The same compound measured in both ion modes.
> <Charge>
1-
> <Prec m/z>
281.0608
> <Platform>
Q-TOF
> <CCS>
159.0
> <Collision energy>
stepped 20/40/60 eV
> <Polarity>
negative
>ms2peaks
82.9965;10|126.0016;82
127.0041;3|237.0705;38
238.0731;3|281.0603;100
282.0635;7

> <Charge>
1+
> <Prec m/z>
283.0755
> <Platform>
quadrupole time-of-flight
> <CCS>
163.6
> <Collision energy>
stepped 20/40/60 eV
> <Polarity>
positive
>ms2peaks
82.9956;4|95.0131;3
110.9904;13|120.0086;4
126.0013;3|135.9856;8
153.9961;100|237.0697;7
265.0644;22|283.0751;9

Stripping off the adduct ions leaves 282.0681 from 281.0608 as [M-H]-, 282.0682 from 283.0755 as [M+H]+.
Formula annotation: C12H14N2O4S
What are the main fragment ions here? from the [M-H]- precursor, 237.0705 C11H13N2O2S-; 126.0016 C5H4NOS-; 82.9965 C4H3S-
Compound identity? 1-(4-carbamoylthiophene-2-carbonyl)piperidine-3-carboxylic acid
Propose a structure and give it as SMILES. NC(=O)c1csc(C(=O)N2CCCC(C(=O)O)C2)c1
